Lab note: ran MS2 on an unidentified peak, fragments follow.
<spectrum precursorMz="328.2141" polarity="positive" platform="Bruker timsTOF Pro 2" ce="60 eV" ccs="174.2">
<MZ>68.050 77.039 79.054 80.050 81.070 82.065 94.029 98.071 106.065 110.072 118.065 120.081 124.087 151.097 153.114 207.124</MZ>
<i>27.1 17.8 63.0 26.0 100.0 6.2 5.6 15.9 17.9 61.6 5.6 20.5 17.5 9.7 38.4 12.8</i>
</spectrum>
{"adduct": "[M+H]+", "neutral_mass": "327.2059", "precursor_ion": "C18H26N5O+", "fragments": "110.072 C5H8N3+; 81.070 C6H9+; 79.054 C6H7+", "formula": "C18H25N5O", "rdbe": "9", "groups": "amide", "smiles": "CCc1nnc2n1CCN(C(=O)C1CCC(n3cccc3)CC1)C2"}
